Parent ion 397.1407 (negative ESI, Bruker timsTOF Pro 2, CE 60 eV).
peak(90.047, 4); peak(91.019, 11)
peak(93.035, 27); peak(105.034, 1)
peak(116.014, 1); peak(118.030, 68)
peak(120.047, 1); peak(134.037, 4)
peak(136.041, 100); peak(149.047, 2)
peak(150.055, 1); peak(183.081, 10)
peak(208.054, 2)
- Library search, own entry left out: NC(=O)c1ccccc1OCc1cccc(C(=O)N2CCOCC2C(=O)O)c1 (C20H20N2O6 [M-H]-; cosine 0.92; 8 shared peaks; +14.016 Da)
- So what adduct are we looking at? [M-H]-
- MONOISOTOPIC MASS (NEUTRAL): 398.1478
- Molecular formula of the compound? C21H22N2O6
- Identify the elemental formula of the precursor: C21H21N2O6-
- Which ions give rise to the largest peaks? 183.081 C13H11O-, 136.041 C7H6NO2-, 134.037 C8H6O2-, 118.030 C7H4NO-, 93.035 C6H5O-, 91.019 C6H3O-, 90.047 C7H6-
- Compound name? 2-(4-{3-[(2-carbamoylphenoxy)methyl]benzoyl}morpholin-2-yl)acetic acid
- Give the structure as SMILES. NC(=O)c1ccccc1OCc1cccc(C(=O)N2CCOC(CC(=O)O)C2)c1
